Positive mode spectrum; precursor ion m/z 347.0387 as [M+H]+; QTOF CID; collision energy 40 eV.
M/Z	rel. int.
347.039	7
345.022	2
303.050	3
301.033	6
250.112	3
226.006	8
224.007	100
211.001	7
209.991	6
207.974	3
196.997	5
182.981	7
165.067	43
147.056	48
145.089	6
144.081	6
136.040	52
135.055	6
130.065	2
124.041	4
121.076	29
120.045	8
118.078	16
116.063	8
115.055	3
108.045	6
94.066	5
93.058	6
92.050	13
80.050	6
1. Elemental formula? C16H15BrN2O2
2. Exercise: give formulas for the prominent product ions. 224.007 C10H11BrN+; 165.067 C8H9N2O2+; 147.056 C8H7N2O+; 136.040 C7H6NO2+; 121.076 C7H9N2+
3. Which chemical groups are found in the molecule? carboxylic acid; tertiary amine; benzene ring; pyridine; aryl bromide
4. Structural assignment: O=C(O)c1cccnc1CN1CCc2cc(Br)ccc2C1
5. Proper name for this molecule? 2-[(6-bromo-1,2,3,4-tetrahydroisoquinolin-2-yl)methyl]pyridine-3-carboxylic acid
